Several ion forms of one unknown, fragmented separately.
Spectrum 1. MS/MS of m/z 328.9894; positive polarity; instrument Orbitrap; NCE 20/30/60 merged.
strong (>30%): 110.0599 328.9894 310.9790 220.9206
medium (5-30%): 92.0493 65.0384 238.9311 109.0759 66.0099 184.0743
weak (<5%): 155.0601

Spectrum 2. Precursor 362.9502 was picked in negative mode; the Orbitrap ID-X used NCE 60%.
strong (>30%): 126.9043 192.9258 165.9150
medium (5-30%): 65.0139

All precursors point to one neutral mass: 327.9821 from 328.9894 as [M+H]+; 327.9808 from 362.9502 as [M+Cl]-.
Best-fit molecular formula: C10H9IN4O
Major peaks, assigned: from the [M+H]+ precursor, 310.9790 C10H8IN4+; 220.9206 C4H2IN2O+; 184.0743 C10H8N4+; 109.0759 C6H9N2+; 92.0493 C6H6N+
Suggested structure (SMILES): O=C(NCc1ccccn1)c1[nH]ncc1I
